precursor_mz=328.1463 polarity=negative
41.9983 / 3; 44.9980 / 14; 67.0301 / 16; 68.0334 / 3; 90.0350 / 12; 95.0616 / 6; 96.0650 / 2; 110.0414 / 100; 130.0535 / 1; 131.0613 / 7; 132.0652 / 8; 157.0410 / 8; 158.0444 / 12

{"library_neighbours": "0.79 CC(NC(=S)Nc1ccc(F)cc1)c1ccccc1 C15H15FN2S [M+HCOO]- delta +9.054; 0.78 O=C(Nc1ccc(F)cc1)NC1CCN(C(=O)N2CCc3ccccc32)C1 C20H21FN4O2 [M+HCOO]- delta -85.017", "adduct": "[M-H]-", "neutral_mass": "329.1540", "candidate_formulas": "C8H18F3N9O2 (+0.1 ppm), C18H20FN3O2 (-1.2 ppm), C14H29Cl2NO3 (+3.4 ppm), C11H25F2N5S2 (+5.0 ppm); 22 CHNOPSFCl formulas within 5 ppm", "formula": "C18H20FN3O2", "smiles": "COc1ccccc1N1CCC(NC(=O)Nc2cccc(F)c2)C1", "instrument": "Orbitrap ID-X", "collision_energy": "60% (normalized)"}
